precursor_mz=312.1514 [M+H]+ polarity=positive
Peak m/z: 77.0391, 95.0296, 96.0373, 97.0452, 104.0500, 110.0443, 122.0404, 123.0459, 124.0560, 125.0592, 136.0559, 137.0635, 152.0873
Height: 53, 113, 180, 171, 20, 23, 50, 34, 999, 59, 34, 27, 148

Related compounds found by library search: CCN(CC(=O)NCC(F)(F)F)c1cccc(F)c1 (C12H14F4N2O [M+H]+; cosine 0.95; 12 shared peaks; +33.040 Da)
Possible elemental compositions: C9H21N5O7 (+0.1 ppm), C15H19F2N3O2 (-1.3 ppm), C18H18FN3O (+2.4 ppm), C11H26N3O3PS (+2.8 ppm), C11H23FN3O4P (+10.0 ppm); 28 CHNOPSFCl formulas within 10 ppm
Which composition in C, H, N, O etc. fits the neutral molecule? C18H18FN3O
What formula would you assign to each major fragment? 152.0873 C9H11FN+; 136.0559 C8H7FN+; 124.0560 C7H7FN+; 122.0404 C7H5FN+; 97.0452 C6H6F+; 96.0373 C6H5F+; 95.0296 C6H4F+; 77.0391 C6H5+
Which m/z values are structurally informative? 77.0391 = phenyl
Translate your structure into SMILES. CCN(Cc1nnc(-c2ccccc2C)o1)c1ccc(F)cc1
Identify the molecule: N-ethyl-4-fluoro-N-{[5-(2-methylphenyl)-1,3,4-oxadiazol-2-yl]methyl}aniline
Instrument: Bruker timsTOF Pro 2
Energy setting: 60 eV
Collision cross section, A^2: 178.9
